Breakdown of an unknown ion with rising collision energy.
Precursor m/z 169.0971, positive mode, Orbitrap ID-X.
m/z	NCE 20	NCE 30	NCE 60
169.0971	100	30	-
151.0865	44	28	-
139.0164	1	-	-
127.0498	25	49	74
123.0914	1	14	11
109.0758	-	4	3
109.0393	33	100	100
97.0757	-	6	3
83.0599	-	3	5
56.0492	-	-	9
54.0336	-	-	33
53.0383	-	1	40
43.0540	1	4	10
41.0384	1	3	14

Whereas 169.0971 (C8H13N2O2+) is the most intense fragment under gentle conditions, 109.0393 (C5H5N2O+) prevails under harsh ones.
Determine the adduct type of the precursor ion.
[M+H]+
Which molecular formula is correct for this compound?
C8H12N2O2
Annotated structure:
Cc1cc(C(=O)O)nn1C(C)C
